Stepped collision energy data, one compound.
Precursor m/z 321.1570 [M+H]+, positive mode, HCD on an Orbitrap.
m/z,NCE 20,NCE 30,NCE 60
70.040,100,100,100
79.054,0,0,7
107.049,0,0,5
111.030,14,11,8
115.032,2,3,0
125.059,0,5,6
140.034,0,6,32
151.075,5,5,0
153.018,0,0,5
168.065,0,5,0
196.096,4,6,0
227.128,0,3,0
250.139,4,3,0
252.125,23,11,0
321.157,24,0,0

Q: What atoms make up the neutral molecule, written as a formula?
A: C15H20N4O4
Q: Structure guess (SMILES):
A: c1(C(=O)Nn2cnnc2)cc(OCC)c(OCC)c(OCC)c1
Q: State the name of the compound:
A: 3,4,5-triethoxy-N-(4H-1,2,4-triazol-4-yl)benzamide
